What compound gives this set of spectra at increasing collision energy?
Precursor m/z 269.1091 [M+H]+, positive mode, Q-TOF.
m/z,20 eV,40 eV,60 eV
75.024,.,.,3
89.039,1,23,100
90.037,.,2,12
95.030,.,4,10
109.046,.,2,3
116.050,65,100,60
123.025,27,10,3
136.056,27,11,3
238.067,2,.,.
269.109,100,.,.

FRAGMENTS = 136.056 C8H7FN+, 123.025 C7H4FO+, 95.030 C6H4F+
FORMULA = C16H13FN2O
SMILES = c1c(C#N)cccc1CN(C)C(=O)c1ccccc1F
NAME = N-[(3-cyanophenyl)methyl]-2-fluoro-N-methylbenzamide
